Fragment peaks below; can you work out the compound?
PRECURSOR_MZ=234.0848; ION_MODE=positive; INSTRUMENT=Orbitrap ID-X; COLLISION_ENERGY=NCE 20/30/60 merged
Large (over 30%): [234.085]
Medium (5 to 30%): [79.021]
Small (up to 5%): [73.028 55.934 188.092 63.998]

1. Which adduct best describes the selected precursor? [M+Na]+
2. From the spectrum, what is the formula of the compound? C9H13N3O3
3. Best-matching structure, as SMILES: c1(=O)n(CC(=O)O)nc2n1CCCCC2
